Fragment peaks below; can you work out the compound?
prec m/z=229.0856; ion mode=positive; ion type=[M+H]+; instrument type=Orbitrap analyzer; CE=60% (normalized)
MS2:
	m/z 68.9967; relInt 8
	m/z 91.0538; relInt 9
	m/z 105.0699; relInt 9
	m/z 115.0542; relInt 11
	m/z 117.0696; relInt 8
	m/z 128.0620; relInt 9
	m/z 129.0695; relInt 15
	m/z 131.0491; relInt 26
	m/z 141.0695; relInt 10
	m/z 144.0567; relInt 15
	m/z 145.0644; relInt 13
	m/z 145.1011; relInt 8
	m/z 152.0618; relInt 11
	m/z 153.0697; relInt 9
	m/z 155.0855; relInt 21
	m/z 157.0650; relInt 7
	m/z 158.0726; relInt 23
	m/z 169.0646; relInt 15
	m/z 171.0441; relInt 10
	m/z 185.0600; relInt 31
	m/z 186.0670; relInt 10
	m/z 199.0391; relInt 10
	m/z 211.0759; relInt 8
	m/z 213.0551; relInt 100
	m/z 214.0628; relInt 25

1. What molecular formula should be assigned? C14H12O3
2. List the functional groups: benzene ring
3. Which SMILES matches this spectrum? c12cc3c(cc1ccc(=O)o2)C=CC(C)(C)O3
4. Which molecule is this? Xanthyletin
5. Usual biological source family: Rutaceae
